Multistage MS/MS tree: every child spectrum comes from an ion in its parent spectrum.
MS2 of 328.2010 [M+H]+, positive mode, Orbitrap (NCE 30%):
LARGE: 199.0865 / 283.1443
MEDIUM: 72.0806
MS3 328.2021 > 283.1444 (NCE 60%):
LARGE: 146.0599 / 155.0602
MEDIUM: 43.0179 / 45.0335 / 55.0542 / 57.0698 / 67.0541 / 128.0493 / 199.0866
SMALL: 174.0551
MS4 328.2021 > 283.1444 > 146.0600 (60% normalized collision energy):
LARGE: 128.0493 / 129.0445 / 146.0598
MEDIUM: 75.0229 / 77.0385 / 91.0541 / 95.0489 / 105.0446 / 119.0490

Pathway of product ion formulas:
C19H26N3O2+ -(C2H7N)-> C17H19N2O2+
1. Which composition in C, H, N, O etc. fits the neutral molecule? C19H25N3O2
2. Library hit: N-[2-(dimethylamino)ethyl]-N-(oxan-4-yl)quinoline-2-carboxamide
3. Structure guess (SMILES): CN(C)CCN(C(=O)c1ccc2ccccc2n1)C1CCOCC1
